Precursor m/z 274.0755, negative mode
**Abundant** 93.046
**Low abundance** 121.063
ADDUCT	[M-H]-
NEUTRAL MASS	275.0825
FORMULA	C14H14ClN3O
FRAGMENTS	93.046 C5H5N2-
GROUPS	amide; benzene ring; imidazole; aryl chloride
NAME	5-(5-chloro-2-methylbenzoyl)-3H,4H,5H,6H,7H-imidazo[4,5-c]pyridine
SMILES	C1Cc2nc[nH]c2CN1C(=O)c1cc(Cl)ccc1C
INSTRUMENT	Bruker timsTOF Pro 2
COLLISION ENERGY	60 eV
CCS	164.1
